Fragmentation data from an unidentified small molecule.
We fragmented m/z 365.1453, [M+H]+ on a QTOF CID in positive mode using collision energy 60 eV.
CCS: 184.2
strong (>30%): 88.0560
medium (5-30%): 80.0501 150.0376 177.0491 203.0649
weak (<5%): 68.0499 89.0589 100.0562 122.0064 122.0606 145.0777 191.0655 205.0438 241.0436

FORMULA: C17H21FN4O2S
SMILES: N#Cc1c(NC(=O)CCN2CC(F)CC2C(N)=O)sc2c1CCCC2
